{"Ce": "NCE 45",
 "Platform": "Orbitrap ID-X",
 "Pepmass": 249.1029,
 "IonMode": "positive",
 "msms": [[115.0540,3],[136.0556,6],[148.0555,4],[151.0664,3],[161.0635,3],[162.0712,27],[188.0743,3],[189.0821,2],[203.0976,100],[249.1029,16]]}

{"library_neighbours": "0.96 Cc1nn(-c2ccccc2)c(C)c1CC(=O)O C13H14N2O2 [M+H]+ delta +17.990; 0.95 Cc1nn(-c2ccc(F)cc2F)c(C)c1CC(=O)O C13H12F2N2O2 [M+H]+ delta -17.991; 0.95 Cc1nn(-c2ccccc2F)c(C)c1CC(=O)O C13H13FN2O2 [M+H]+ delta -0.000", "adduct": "[M+H]+", "formula": "C13H13FN2O2", "fragments": "203.0976 C12H12FN2+", "rdbe": "8", "groups": "carboxylic acid; benzene ring; pyrazole; aryl fluoride", "smiles": "Cc1nn(-c2ccc(F)cc2)c(C)c1CC(=O)O"}
